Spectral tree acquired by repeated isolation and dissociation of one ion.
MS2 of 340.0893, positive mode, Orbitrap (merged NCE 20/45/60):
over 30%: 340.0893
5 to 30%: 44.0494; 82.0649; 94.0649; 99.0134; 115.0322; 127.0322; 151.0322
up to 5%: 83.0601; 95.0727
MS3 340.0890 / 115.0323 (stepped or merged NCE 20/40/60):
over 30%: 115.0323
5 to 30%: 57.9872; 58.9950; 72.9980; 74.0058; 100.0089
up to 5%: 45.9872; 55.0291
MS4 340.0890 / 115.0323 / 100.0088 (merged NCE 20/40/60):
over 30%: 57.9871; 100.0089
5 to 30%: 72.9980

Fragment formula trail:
C13H18N5O2S2+, minus C9H11N3O2S gives C4H7N2S+, minus CH3 gives C3H4N2S+
Q: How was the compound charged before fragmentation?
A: [M+H]+
Q: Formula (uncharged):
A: C13H17N5O2S2
Q: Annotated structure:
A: Cn1ccnc1S(=O)(=O)N1CC2CN(c3nccs3)CC2C1
